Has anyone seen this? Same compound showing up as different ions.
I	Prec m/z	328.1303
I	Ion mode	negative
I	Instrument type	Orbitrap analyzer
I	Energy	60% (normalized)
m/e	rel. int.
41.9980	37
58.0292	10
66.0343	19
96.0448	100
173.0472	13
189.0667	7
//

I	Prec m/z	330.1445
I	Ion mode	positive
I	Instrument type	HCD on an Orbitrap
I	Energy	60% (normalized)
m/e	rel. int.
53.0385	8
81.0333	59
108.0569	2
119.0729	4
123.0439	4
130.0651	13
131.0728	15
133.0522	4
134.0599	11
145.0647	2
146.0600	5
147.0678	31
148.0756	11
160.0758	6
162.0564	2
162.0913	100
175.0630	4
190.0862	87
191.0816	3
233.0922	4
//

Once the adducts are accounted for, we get 329.1376 from 328.1303 as [M-H]-, 329.1372 from 330.1445 as [M+H]+.
Formula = C17H19N3O4
Fragments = from the [M+H]+ precursor, 190.0862 C11H12NO2+, 162.0913 C10H12NO+, 147.0678 C9H9NO+, 131.0728 C9H9N+, 81.0333 C5H5O+
Smiles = c1coc(CNC(=O)NC2CC(=O)N(c3cccc(OC)c3)C2)c1
